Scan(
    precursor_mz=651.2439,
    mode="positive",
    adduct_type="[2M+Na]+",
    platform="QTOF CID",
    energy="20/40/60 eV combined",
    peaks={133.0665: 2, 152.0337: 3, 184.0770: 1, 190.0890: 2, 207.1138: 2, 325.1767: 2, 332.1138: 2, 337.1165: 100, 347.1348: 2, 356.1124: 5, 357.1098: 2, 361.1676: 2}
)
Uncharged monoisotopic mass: 314.1267. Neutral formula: C17H18N2O4. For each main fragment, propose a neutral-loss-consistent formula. 337.1165 C17H18N2NaO4+. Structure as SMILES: Cn1c(C(=O)N2CCOC(C(=O)O)C2)ccc1-c1ccccc1.
